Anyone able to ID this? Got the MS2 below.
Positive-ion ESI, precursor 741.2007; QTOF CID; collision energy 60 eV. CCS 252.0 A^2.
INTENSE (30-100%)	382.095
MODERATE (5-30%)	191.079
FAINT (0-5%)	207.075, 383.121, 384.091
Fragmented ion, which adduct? [2M+Na]+
Precursor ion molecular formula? C32H34N10NaO6S2+
Molecular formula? C16H17N5O3S
Translate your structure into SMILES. CN(C)C(=O)Cn1cnc(NS(=O)(=O)c2ccc3ccccc3c2)n1
